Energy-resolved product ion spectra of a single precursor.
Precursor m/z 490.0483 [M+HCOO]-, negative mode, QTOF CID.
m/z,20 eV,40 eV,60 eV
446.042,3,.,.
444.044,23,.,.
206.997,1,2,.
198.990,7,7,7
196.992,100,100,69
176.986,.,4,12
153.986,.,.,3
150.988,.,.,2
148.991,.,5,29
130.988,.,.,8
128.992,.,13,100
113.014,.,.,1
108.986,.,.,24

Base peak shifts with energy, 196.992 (C8H3ClFN2O-) first, then 128.992 (C6H3ClF-) at the top of the ramp.
fragments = 444.044 C20H13Cl2FN5O2-, 196.992 C8H3ClFN2O-, 176.986 C8H2ClN2O-, 148.991 C7H2ClN2-, 128.992 C6H3ClF-, 108.986 C6H2Cl-
formula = C20H14Cl2FN5O2
smiles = Cc1nn(-c2ccc(Cl)cc2)cc1C(=O)NCc1noc(-c2ccc(Cl)cc2F)n1
